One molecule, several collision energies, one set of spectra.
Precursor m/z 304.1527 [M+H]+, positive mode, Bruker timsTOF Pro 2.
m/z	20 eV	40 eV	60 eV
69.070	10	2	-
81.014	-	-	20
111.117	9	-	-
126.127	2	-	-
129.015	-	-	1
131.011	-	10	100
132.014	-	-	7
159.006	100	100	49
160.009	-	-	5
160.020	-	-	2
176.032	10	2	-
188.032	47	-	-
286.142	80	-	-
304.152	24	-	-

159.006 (C7H2F3O+) dominates at low energy and 131.011 (C6H2F3+) at high energy.
fragments	286.142 C15H19F3NO+; 188.032 C8H5F3NO+; 176.032 C7H5F3NO+; 159.006 C7H2F3O+; 131.011 C6H2F3+
formula	C15H20F3NO2
name	3,4,5-trifluoro-N-[4-hydroxy-2-(2-methylpropyl)butyl]benzamide
smiles	CC(C)CC(CCO)CNC(=O)c1cc(F)c(F)c(F)c1
